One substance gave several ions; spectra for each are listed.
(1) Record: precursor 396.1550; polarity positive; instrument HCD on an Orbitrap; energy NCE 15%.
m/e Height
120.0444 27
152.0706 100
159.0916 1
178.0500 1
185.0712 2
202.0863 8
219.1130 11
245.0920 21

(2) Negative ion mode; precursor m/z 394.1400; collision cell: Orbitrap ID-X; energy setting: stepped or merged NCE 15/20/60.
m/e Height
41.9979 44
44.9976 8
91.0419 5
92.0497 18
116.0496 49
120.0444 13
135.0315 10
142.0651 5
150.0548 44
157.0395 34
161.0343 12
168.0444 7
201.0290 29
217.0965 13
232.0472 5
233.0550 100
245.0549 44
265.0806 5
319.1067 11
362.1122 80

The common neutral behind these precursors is 395.1477 from 396.1550 as [M+H]+, 395.1473 from 394.1400 as [M-H]-.
formula	C21H21N3O5
fragments	from the [M+H]+ precursor, 245.0920 C13H13N2O3+, 219.1130 C12H15N2O2+, 202.0863 C12H12NO2+, 152.0706 C8H10NO2+, 120.0444 C7H6NO+
smiles	COC(=O)c1ccccc1NC(=O)NC(Cc1c[nH]c2ccccc12)C(=O)OC
